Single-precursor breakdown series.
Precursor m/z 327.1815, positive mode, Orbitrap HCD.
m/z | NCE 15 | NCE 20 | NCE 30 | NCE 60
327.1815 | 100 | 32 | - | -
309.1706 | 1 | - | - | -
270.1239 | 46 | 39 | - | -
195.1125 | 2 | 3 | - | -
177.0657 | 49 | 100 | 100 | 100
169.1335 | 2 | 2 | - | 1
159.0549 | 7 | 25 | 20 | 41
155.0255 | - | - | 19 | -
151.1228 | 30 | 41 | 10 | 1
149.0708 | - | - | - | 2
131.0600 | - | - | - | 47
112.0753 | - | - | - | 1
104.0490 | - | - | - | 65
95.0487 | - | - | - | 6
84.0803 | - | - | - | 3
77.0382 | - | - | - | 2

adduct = [M+H]+
formula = C18H22N4O2
smiles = Cc1cc(C(=O)N2CCCC(C(=O)NC3CC3)C2)c2[nH]ncc2c1
